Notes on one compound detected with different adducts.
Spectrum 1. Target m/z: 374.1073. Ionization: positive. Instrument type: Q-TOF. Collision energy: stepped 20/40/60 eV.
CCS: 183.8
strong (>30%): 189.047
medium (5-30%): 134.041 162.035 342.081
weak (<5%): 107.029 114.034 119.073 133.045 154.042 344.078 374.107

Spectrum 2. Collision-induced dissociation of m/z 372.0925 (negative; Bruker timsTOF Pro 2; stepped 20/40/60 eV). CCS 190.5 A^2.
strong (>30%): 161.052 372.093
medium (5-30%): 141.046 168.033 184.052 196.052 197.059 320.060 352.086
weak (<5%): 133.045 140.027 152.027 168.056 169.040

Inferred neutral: 373.1000 from 374.1073 as [M+H]+, 373.0998 from 372.0925 as [M-H]-
Q: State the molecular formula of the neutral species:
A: C19H17ClFN3O2
Q: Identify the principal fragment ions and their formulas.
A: from the [M+H]+ precursor, 342.081 C18H14ClFN3O+
Q: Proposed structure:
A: COC(CNC(=O)c1c[nH]nc1-c1ccccc1F)c1cccc(Cl)c1
Q: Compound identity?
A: N-[2-(3-chlorophenyl)-2-methoxyethyl]-3-(2-fluorophenyl)-1H-pyrazole-4-carboxamide
